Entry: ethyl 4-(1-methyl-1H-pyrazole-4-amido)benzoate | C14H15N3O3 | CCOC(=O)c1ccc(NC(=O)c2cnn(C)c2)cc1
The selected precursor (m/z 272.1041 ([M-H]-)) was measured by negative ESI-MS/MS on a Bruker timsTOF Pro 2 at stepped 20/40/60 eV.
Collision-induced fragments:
High (30-100%): 91.042 164.072 [C9H10NO2-] 272.104 [C14H14N3O3-] | Mid (5-30%): 81.045 [C4H5N2-] 92.049 [C6H6N-] 135.031 [C7H5NO2-] 229.098
